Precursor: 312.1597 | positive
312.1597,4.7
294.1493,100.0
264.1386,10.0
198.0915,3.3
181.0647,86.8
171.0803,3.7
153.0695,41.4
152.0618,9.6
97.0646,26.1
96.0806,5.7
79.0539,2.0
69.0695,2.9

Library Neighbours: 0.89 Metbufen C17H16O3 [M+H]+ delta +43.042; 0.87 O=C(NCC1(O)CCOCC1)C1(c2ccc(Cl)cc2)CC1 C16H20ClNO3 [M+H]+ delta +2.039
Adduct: [M+H]+
Candidate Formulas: C10H23FN5O3P (+0.5 ppm), C19H21NO3 (+0.9 ppm), C13H27Cl2N3O (-2.2 ppm), C16H22FNO4 (-2.8 ppm), C13H22N5O2P (+4.2 ppm); 14 CHNOPSFCl formulas within 5 ppm
Formula: C19H21NO3
Fragments: 294.1493 C19H20NO2+; 264.1386 C18H18NO+; 198.0915 C13H12NO+; 181.0647 C13H9O+; 153.0695 C12H9+; 152.0618 C12H8+; 97.0646 C6H9O+; 96.0806 C6H10N+
Neutral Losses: H2O (water) to 294.1493
Smiles: O=C(NCC1(O)CCOCC1)c1ccc(-c2ccccc2)cc1
Instrument: Orbitrap ID-X
Collision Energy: merged NCE 15/20/60
